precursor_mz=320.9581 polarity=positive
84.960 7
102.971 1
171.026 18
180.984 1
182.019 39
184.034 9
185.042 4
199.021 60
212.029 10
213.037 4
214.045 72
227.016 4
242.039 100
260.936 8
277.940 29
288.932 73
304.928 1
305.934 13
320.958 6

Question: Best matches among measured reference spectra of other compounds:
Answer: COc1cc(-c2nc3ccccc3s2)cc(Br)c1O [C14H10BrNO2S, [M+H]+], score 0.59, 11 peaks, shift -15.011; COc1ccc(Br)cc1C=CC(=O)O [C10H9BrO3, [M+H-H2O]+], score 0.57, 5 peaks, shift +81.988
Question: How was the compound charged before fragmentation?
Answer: [M+H]+
Question: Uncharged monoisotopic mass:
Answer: 319.9507
Question: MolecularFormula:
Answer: C14H9BrO2S
Question: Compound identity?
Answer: 2-Bromo-10-methoxy-1-thiabenzo[f]azulen-4-one
Question: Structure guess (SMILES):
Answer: COc1cc2ccccc2c(=O)c2cc(Br)sc12
Question: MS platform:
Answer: Orbitrap ID-X
Question: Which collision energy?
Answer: NCE 45%
